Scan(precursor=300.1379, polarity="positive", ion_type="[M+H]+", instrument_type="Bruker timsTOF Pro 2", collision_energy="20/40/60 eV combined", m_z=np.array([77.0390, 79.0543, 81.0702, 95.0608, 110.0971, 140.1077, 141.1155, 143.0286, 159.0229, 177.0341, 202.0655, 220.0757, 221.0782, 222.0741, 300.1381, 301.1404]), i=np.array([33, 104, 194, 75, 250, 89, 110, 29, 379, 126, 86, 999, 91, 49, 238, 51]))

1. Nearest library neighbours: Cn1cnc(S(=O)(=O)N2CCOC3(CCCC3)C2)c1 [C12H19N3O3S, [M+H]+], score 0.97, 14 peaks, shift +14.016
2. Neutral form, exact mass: 299.1304
3. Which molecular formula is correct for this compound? C13H21N3O3S
4. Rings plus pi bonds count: 5
5. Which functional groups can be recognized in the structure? sulfonamide, morpholine, imidazole
6. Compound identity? 9-[(1,2-dimethyl-1H-imidazol-4-yl)sulfonyl]-6-oxa-9-azaspiro[4.5]decane
7. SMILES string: Cc1nc(S(=O)(=O)N2CCOC3(CCCC3)C2)cn1C
